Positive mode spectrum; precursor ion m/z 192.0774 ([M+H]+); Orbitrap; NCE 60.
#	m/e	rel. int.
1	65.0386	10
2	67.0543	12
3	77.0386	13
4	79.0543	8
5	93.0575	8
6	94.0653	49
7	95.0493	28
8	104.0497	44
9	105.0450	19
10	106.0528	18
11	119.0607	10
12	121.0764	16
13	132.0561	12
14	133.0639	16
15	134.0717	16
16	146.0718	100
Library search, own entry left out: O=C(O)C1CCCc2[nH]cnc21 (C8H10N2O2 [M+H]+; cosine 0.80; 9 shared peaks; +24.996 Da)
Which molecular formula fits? C9H9N3O2
Top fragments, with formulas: 146.0718 C8H8N3+, 134.0717 C7H8N3+, 132.0561 C7H6N3+
What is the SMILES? Cc1cnc2nn(CC(=O)O)cc2c1
